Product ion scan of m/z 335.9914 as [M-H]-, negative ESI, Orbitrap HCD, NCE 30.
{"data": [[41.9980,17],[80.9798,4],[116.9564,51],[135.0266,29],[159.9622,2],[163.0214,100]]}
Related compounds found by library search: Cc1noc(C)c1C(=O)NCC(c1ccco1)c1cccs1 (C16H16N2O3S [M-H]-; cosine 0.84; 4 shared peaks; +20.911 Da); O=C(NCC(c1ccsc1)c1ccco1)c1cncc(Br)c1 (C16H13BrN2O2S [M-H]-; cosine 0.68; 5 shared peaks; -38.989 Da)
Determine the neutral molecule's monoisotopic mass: 336.9998
Formula: C15H12ClNO2S2
Telltale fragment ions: 41.9980 = cyanate
Structure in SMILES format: C(CNC(=O)c1ccc(Cl)s1)(c1ccco1)c1cccs1
